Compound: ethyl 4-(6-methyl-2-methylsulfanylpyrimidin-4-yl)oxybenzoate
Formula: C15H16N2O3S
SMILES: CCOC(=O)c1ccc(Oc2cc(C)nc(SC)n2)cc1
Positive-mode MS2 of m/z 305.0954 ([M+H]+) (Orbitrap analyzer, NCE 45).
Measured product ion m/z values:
74.0059|3%
91.0542|2% = C7H7+
98.0059|4%
139.0325|20% = C6H7N2S+
150.0372|9%
179.0038|3%
185.0710|5% = C11H9N2O+
189.0295|6%
194.0271|88%
222.0586|15%
229.0611|25% = C12H9N2O3+
233.0744|4% = C12H13N2OS+
257.0922|3% = C14H13N2O3+
259.0534|3% = C13H11N2O2S+
277.0644|100% = C13H13N2O3S+
305.0956|9% = C15H17N2O3S+
